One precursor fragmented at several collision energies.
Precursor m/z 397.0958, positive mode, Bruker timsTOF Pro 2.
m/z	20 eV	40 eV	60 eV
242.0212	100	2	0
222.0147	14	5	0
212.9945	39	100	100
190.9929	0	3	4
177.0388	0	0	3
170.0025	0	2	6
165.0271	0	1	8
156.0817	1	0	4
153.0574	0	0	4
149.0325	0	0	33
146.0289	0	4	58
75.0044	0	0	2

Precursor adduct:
[M+H]+
Main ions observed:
212.9945 C5H4F3N2O2S+; 149.0325 C5H4F3N2+; 146.0289 C5H8NO2S+
Best-fit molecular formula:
C17H15F3N4O2S
What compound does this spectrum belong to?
4-(1-{[1-methyl-3-(trifluoromethyl)-1H-pyrazol-4-yl]sulfonyl}-1,2,3,6-tetrahydropyridin-4-yl)benzonitrile
Any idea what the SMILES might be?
Cn1cc(S(=O)(=O)N2CC=C(c3ccc(C#N)cc3)CC2)c(C(F)(F)F)n1
